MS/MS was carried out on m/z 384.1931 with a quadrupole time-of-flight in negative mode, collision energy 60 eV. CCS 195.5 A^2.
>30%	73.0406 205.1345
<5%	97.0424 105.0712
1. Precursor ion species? [M+HCOO]-
2. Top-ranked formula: C20H25N3O2
3. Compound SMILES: Cc1ccc(C)c(C(C)NC(=O)CNC(=O)NCc2ccccc2)c1
4. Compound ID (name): 2-[(benzylcarbamoyl)amino]-N-[1-(2,5-dimethylphenyl)ethyl]acetamide
